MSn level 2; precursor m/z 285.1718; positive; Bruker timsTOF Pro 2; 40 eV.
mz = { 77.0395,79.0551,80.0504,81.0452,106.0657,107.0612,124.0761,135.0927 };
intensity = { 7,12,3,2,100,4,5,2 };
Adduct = [M+H]+
Neutral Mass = 284.1637
Formula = C16H20N4O
Fragments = 107.0612 C6H7N2+, 106.0657 C7H8N+, 77.0395 C6H5+
Smiles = Cc1cnc(C(=O)N2CCCCC2c2cn[nH]c2)c(C)c1
